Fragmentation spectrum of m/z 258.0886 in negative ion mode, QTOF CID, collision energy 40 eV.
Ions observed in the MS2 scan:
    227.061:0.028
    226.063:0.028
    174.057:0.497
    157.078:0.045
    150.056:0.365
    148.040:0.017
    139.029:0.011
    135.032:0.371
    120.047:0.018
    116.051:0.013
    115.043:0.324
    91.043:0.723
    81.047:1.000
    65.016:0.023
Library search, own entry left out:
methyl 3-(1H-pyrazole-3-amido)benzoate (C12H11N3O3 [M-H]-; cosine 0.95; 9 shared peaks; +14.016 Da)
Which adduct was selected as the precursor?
[M-H]-
What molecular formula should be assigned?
C13H13N3O3
How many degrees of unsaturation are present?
9
Write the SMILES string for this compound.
COC(=O)c1cccc(NC(=O)c2cc(C)n[nH]2)c1
What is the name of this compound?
methyl 3-(3-methyl-1H-pyrazole-5-amido)benzoate
